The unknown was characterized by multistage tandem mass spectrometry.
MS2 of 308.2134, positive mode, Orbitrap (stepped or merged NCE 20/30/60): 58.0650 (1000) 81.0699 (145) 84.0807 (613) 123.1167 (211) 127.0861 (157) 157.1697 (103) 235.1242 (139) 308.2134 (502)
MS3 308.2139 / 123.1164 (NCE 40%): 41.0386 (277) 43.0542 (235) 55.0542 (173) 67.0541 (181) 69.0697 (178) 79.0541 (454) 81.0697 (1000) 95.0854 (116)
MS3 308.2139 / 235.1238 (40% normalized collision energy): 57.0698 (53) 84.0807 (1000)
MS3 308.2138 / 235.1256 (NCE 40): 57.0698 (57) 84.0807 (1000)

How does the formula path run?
C17H27FN3O+, minus C8H12FN3O gives C9H15+
C17H27FN3O+, minus C4H11N gives C13H16FN2O+
C17H27FN3O+, minus C4H11N gives C13H16FN2O+
1. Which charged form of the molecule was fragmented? [M+H]+
2. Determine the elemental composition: C17H26FN3O
3. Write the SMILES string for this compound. CC1(C)CC(NC(=O)NCc2cccc(F)c2)CC(C)(C)N1
